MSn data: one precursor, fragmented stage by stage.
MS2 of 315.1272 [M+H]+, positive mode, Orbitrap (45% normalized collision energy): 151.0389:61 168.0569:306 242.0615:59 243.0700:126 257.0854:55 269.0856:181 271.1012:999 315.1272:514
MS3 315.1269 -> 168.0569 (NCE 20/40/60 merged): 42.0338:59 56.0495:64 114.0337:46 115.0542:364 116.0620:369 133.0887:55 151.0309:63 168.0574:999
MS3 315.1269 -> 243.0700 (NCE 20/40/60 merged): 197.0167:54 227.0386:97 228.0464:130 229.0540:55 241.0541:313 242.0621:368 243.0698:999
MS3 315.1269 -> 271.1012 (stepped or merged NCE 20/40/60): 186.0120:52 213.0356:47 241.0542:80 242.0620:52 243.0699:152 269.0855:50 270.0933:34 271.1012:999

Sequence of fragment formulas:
C16H19N4OS+ -(C4H8O)-> C12H11N4S+
C16H19N4OS+ -(C2H4O)-> C14H15N4S+
Formula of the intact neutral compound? C16H18N4OS. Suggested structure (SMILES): N#Cc1sc2nc(N3CCOCC3)c3c(c2c1N)CCCC3.
